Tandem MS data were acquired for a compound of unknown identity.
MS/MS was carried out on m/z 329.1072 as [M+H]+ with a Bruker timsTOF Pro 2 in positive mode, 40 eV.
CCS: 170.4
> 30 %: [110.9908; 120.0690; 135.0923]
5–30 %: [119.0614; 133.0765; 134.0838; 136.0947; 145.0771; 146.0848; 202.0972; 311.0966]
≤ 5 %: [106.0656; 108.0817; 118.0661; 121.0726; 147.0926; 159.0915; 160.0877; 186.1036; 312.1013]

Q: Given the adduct [M+H]+, what is the neutral mass? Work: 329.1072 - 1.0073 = 328.0999 Da.
Only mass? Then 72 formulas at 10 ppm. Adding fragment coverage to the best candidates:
C16H16N4O2S +1.6 ppm, 100%
C13H14F2N4O4 +4.9 ppm, 100%
C12H16N4O7 -6.0 ppm, 99%
Fragment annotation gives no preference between C16H16N4O2S and C13H14F2N4O4; C16H16N4O2S is the formula (+1.6 ppm, RDBE 11).
Here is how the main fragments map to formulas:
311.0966 C16H15N4OS+, loss of water (H2O)
147.0926 C9H11N2+, loss of C7H6N2O2S
146.0848 C9H10N2+, loss of C7H7N2O2S
145.0771 C9H9N2+, loss of C7H8N2O2S
135.0923 C8H11N2+, loss of C8H6N2O2S
134.0838 C8H10N2+, loss of C8H7N2O2S
133.0765 C8H9N2+, loss of C8H8N2O2S
120.0690 C7H8N2+, loss of C9H9N2O2S
119.0614 C7H7N2+, loss of C9H10N2O2S
Putative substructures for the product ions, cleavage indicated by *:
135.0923 *CNc1ccccc1N(*)C
134.0838 *CNc1ccccc1N(*)C
133.0765 *CNc1ccccc1N(*)C
120.0690 *Nc1ccccc1N(*)C
Note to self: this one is c1cc(-c2nc(CNc3ccccc3N(C)C(C)=O)no2)cs1, C16H16N4O2S.
